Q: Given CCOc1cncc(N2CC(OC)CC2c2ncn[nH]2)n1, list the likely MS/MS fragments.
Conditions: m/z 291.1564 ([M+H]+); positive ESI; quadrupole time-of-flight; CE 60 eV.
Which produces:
# big peaks (over 30%)
81.045 / 107.056 / 108.056 / 117.045 / 120.056 / 134.072 / 136.051 / 144.056 / 162.067
# mid-size peaks (5 to 30%)
68.049 / 78.034 / 80.049 / 93.045 / 95.025 / 135.043 / 135.067
CCS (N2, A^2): 168.5
